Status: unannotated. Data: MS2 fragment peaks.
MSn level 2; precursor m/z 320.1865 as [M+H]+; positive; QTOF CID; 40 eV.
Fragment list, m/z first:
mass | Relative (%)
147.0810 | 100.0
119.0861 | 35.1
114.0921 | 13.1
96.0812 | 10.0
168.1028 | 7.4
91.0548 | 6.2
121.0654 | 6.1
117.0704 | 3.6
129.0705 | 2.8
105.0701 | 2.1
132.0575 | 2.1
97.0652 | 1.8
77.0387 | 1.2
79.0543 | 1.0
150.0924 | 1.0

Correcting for [M+H]+, the parent compound comes out at 320.1865 - 1.0073 = 319.1792 Da.
Formula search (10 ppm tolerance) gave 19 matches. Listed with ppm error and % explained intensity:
C11H25N7O2S +0.6 ppm, 44%
C18H25NO4 +2.7 ppm, 100%
C16H22FN5O -5.1 ppm, 96%
C11H22FN7O3 +7.5 ppm, 45%
C13H23F2N5O2 -8.6 ppm, 45%
Result: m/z 168.1028 explained (C9H14NO2+, C18H25NO4); not explained (C16H22FN5O).
We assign C18H25NO4, which fits the MS/MS peaks best (+2.7 ppm; RDBE = 7).
Key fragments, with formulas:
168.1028 C9H14NO2+, loss of C9H12O2
147.0810 C10H11O+, loss of C8H15NO3
121.0654 C8H9O+, loss of C10H17NO3
119.0861 C9H11+, loss of C9H15NO4
117.0704 C9H9+, loss of C9H17NO4
114.0921 C6H12NO+, loss of C12H14O3
96.0812 C6H10N+, loss of C12H16O4
91.0548 C7H7+, loss of C11H19NO4; benzyl/tropylium
Which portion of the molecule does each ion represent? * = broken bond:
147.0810 *C1CCc2cc(C)ccc2O1
121.0654 *Cc1cc(C)ccc1O*
119.0861 *CCc1cc(C)ccc1*
117.0704 *CCc1cc(C)ccc1*
The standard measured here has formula C18H25NO4 and structure COC1(CO)CCN(C(=O)C2CCc3cc(C)ccc3O2)CC1.
